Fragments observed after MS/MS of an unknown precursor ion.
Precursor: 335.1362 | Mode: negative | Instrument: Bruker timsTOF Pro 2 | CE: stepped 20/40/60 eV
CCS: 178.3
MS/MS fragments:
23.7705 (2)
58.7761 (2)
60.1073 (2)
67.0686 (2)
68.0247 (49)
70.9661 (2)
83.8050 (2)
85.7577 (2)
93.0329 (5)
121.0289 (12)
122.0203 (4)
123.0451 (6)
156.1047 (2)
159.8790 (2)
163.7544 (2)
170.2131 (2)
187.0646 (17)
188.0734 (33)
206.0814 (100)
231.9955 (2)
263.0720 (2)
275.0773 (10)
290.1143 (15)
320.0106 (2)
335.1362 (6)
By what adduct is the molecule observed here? [M+HCOO]-. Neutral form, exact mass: 290.1379. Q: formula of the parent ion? C15H19N4O5-. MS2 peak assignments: 206.0814 C11H12NO3-, 188.0734 C11H10NO2-, 123.0451 C7H7O2-, 121.0289 C7H5O2-, 93.0329 C6H5O-, 68.0247 C2H2N3-. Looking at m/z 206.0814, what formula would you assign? C11H12NO3-. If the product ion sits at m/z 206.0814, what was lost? C4H7N3O2. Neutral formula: C14H18N4O3. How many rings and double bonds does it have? 8. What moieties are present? amide, alcohol, pyrrolidine, furan. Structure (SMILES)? Cc1cc(C(=O)N2CCC(O)(Cn3ccnn3)C2)c(C)o1.
